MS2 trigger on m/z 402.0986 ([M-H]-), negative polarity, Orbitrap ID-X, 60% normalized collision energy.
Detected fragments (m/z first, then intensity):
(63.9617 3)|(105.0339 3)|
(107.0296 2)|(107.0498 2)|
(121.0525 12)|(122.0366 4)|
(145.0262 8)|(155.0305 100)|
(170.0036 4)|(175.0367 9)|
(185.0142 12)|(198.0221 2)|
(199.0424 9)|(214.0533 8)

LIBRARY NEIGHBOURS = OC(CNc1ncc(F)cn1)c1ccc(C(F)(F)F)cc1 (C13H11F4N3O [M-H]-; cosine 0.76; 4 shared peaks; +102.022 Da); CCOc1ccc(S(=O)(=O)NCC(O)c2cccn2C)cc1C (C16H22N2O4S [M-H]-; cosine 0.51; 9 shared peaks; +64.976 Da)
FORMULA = C18H20F3NO4S
FRAGMENTS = 214.0533 C9H12NO3S-, 199.0424 C9H11O3S-, 185.0142 C7H7NO3S-, 145.0262 C7H4F3-, 63.9617 O2S-
SMILES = CCOc1ccc(S(=O)(=O)NCC(O)c2ccc(C(F)(F)F)cc2)cc1C
